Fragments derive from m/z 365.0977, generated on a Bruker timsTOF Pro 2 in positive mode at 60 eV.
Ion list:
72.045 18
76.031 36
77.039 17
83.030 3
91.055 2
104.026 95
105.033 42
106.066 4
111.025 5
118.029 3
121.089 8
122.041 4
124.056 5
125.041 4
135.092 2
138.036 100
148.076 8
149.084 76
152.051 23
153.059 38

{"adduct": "[M+H]+", "formula": "C17H17FN2O4S", "smiles": "CN(C)C(=O)c1cccc(S(=O)(=O)N2CCOc3cccc(F)c32)c1"}
